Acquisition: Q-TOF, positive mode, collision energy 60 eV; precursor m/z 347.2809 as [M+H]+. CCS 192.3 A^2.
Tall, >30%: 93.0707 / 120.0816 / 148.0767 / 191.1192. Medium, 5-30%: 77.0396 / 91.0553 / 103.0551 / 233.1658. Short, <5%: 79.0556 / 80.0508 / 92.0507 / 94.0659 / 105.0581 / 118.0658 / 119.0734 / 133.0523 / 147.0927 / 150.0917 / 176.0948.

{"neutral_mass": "346.2733", "precursor_ion": "C20H35N4O+", "fragments": "233.1658 C14H21N2O+, 191.1192 C11H15N2O+, 148.0767 C9H10NO+, 120.0816 C8H10N+, 91.0553 C7H7+", "formula": "C20H34N4O", "rdbe": "6", "groups": "amide; tertiary amine; pyridine; piperazine", "smiles": "CCCN(CCN1CCN(CC)CC1)C(=O)c1ccc(CC)nc1C"}
